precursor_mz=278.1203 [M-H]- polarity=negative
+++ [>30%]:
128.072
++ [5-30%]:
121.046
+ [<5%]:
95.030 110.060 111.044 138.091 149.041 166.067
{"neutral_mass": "279.1271", "formula": "C15H18FNO3", "smiles": "Fc1ccc(CCC(=O)NC2CCC(C(=O)O)C2)cc1", "instrument": "Bruker timsTOF Pro 2", "collision_energy": "40 eV", "ccs": "166.2"}
